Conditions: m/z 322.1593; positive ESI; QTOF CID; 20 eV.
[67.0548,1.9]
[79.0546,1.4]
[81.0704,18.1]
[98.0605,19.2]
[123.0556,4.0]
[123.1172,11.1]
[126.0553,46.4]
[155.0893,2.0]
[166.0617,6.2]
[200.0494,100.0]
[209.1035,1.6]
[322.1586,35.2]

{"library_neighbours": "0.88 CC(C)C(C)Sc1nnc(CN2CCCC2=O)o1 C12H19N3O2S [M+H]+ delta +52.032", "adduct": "[M+H]+", "neutral_mass": "321.1511", "formula": "C16H23N3O2S", "rdbe": "7", "groups": "lactam; thioether", "name": "1-{[5-({[1-(prop-2-en-1-yl)cyclopentyl]methyl}sulfanyl)-1,3,4-oxadiazol-2-yl]methyl}pyrrolidin-2-one", "smiles": "C=CCC1(CSc2nnc(CN3CCCC3=O)o2)CCCC1"}
